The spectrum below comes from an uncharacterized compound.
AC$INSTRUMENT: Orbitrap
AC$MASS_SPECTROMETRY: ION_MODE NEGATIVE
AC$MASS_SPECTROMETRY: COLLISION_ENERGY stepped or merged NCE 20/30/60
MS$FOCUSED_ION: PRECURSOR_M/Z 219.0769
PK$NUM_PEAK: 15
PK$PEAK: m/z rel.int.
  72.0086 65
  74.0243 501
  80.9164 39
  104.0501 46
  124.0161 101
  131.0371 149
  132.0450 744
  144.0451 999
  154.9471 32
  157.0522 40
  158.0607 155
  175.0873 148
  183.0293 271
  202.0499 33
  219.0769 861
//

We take [M-H]-, so the intact neutral weighs 219.0769 + 1.0073 = 220.0842 Da.
At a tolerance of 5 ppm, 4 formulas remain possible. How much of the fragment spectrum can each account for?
C6H13ClN6O +1.1 ppm, 31%
C9H14F2N2S -1.8 ppm, 5%
C11H12N2O3 -2.8 ppm, 88%
C6H12F4N2O2 +3.1 ppm, 15%
In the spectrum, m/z 158.0607 is attributed to C10H8NO- from C11H12N2O3, which C6H13ClN6O cannot reproduce.
Going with C11H12N2O3 here - most fragments fit it, -2.8 ppm off, RDBE 7.
MS2 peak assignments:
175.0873 C10H11N2O-, loss of carbon dioxide (CO2)
158.0607 C10H8NO-, loss of CH3NO2
144.0451 C9H6NO-, loss of glycine (C2H5NO2)
132.0450 C8H6NO-, loss of C3H5NO2
131.0371 C8H5NO-, loss of C3H6NO2
74.0243 C2H4NO2-, loss of C9H7NO; glycinate
72.0086 C2H2NO2-, loss of C9H9NO
Final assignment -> 5-hydroxy-L-tryptophan, C11H12N2O3, NC(Cc1c[nH]c2ccc(O)cc12)C(=O)O
Reported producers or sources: Homo sapiens
